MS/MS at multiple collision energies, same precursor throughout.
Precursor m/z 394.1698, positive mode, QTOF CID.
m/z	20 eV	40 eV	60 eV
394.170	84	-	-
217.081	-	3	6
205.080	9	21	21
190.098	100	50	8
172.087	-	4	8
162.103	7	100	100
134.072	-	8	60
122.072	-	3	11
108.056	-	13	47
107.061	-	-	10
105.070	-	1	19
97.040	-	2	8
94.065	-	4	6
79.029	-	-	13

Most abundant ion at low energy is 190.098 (C10H12N3O+); at high energy it is 162.103 (C9H12N3+).
Which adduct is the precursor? [M+H]+. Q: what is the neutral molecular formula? C21H23N5OS. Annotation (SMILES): c1(C)ccccc1Cc1cnc(NC(=O)C2CCCN(c3cnccn3)C2)s1.
